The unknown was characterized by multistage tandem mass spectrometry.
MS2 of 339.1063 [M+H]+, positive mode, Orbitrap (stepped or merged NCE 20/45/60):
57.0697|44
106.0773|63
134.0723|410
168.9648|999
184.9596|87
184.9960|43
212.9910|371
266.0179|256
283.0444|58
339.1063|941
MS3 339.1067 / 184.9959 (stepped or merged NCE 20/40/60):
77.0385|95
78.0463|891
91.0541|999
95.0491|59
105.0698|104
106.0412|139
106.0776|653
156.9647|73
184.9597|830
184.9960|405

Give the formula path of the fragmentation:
C16H24BrN2O+, minus C8H14N2O gives C8H10Br+
{"formula": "C16H23BrN2O", "smiles": "CCOc1ccc(Br)cc1CNC1CN2CCC1CC2", "name": "N-(5-bromo-2-ethoxybenzyl)-1-azabicyclo[2.2.2]octan-3-amine"}
